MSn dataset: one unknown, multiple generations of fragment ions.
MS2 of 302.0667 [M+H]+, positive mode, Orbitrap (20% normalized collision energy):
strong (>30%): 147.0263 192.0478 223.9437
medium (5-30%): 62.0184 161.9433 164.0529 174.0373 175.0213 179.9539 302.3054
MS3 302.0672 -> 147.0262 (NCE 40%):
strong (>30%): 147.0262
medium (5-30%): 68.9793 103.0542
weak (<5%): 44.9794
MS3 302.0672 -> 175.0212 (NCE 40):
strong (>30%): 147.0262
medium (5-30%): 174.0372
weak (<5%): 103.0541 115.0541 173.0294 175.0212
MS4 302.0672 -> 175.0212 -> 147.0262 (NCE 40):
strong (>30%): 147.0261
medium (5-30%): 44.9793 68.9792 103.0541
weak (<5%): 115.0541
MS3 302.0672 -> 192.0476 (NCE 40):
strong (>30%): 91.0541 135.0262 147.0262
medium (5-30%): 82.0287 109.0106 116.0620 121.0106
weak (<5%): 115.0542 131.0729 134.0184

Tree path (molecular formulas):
C16H16NOS2+ -(C7H9NOS)-> C9H7S+
C16H16NOS2+ -(C6H9NS)-> C10H7OS+ -(CO)-> C9H7S+
C16H16NOS2+ -(C6H6S)-> C10H10NOS+
Question: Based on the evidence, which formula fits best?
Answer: C16H15NOS2
Question: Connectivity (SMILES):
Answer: O=C1NCCC1(Sc1ccccc1)Sc1ccccc1
